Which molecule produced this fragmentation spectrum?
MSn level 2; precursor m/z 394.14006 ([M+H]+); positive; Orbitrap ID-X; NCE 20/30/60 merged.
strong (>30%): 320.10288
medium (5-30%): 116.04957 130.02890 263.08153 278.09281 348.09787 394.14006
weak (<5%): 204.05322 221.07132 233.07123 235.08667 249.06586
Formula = C21H19N3O5
Groups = ester; lactam; benzene ring
Smiles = C(C)OC(=O)Cn1nc(-c2ccc3c(c2)N(C)C(=O)CO3)c2ccccc2c1=O
